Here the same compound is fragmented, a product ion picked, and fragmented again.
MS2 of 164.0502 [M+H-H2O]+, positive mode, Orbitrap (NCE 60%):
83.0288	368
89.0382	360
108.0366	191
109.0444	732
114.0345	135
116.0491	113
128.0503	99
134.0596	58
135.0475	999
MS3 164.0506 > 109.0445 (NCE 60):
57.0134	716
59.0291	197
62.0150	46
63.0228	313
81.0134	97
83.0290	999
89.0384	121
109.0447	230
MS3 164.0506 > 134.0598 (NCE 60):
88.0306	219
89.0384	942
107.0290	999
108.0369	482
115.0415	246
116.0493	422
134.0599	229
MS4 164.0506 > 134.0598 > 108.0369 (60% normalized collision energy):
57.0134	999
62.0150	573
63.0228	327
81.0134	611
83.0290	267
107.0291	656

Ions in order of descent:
C9H7FNO+ -(C2HNO)-> C7H6F+
Q: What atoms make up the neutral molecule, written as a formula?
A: C9H8FNO2
Q: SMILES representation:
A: O=C(O)C1(c2ccc(F)cn2)CC1
